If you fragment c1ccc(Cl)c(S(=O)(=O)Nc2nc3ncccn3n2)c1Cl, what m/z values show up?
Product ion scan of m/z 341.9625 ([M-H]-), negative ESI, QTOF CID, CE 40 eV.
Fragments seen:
high [> 30 %]:
92.0263 105.0338 133.0403
mid [5–30 %]:
78.0226 106.0292 119.0357 [C5H3N4-]
CCS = 168.2
